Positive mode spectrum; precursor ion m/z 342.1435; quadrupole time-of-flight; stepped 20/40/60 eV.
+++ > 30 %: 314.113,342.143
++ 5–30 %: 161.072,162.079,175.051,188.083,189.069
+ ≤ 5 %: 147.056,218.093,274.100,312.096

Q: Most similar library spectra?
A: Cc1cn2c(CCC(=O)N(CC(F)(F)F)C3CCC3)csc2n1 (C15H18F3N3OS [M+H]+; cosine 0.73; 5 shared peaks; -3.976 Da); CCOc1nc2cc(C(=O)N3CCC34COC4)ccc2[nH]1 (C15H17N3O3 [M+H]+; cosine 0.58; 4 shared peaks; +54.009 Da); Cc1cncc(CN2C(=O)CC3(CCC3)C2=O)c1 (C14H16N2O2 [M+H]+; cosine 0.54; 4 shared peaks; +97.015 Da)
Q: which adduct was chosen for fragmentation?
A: [M+H]+
Q: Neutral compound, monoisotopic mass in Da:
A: 341.1351
Q: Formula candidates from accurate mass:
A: C9H18F3N9S (+1.2 ppm), C7H20F4N7O2P (+2.9 ppm), C16H18F3N3O2 (+3.3 ppm), C16H21F2N3OS (-3.3 ppm); 56 CHNOPSFCl formulas within 10 ppm
Q: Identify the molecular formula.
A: C16H18F3N3O2
Q: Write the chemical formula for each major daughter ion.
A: 314.113 C14H15F3N3O2+, 175.051 C9H7N2O2+
Q: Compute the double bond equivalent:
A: 8
Q: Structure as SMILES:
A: CN(C)c1nc2cc(C(=O)NCC3(C(F)(F)F)CCC3)ccc2o1
Q: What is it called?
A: 2-(dimethylamino)-N-{[1-(trifluoromethyl)cyclobutyl]methyl}-1,3-benzoxazole-5-carboxamide
